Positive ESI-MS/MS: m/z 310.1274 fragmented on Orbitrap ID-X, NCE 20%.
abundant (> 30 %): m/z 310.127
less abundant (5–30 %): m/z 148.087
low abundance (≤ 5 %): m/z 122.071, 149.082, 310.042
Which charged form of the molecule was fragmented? [M+H]+
Monoisotopic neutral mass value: 309.1201
Formula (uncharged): C14H14F3N5
Write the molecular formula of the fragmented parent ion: C14H15F3N5+
Candidate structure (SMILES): C1CN(c2ccnc(C(F)(F)F)c2)CCN1c1ncccn1
